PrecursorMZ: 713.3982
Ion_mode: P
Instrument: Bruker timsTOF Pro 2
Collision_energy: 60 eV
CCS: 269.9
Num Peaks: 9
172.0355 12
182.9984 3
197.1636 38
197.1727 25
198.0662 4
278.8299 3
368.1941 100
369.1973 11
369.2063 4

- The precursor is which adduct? [2M+Na]+
- From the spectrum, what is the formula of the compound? C19H27N3O3
- In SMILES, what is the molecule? COc1cc(C#N)ccc1OCCCC(=O)N1CC(C)C(N(C)C)C1
